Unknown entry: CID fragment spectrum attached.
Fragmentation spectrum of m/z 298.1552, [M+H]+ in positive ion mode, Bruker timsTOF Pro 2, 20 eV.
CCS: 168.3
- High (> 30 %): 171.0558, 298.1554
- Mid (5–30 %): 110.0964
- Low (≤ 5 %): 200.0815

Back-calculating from [M+H]+, 298.1552 - 1.0073 yields a neutral mass of 297.1479 Da.
Searched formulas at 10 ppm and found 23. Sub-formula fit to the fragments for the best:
C17H19N3O2 +0.7 ppm, 100%
C9H23N5O4S +2.9 ppm, 100%
C15H24NO3P -4.9 ppm, 100%
C13H15N9 +9.7 ppm, 100%
Product-ion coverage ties C17H19N3O2 with C13H15N9; formula assigned as C17H19N3O2 (+0.7 ppm, RDBE 10).
Given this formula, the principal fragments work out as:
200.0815 C11H10N3O+, loss of C6H10O
171.0558 C10H7N2O+, loss of C7H13NO
110.0964 C7H12N+, loss of C10H8N2O2
Candidate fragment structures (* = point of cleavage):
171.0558 *C(=O)c1cccc(-n2cccn2)c1
These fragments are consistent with 1-{3-[3-(oxolan-3-yl)azetidine-1-carbonyl]phenyl}-1H-pyrazole, C17H19N3O2 (O=C(c1cccc(-n2cccn2)c1)N1CC(C2CCOC2)C1).
